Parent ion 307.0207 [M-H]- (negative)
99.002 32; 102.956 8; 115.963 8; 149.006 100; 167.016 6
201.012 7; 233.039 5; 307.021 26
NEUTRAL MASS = 308.0289
FORMULA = C13H12N2O3S2
FRAGMENTS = 167.016 C8H7O2S-, 149.006 C8H5OS-, 99.002 C3H3N2S-
RDBE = 9
SMILES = COC(=O)c1ccccc1SCC(=O)Nc1nccs1
NAME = methyl 2-{[2-oxo-2-(1,3-thiazol-2-ylamino)ethyl]sulfanyl}benzoate
INSTRUMENT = Orbitrap ID-X
COLLISION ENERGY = 20% (normalized)
